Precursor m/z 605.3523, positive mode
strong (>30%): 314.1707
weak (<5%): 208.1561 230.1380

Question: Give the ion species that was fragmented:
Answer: [2M+Na]+
Question: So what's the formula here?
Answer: C13H21N7O
Question: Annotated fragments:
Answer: 314.1707 C13H21N7NaO+
Question: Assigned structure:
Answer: CCCCn1nnnc1CN1CCCC1c1noc(C)n1
Question: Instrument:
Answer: Bruker timsTOF Pro 2
Question: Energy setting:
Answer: 20 eV
Question: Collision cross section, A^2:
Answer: 238.8
